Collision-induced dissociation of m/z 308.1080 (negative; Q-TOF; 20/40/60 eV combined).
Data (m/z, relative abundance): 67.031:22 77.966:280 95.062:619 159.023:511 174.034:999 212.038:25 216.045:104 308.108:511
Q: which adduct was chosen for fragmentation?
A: [M-H]-
Q: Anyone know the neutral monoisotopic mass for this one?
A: 309.1147
Q: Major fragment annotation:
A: 174.034 C5H8N3O2S-; 159.023 C5H7N2O2S-; 95.062 C5H7N2-
Q: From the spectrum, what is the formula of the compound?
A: C14H19N3O3S
Q: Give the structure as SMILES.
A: CCn1cc(S(=O)(=O)NC(CO)Cc2ccccc2)cn1
Q: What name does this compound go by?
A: 1-ethyl-N-(1-hydroxy-3-phenylpropan-2-yl)-1H-pyrazole-4-sulfonamide
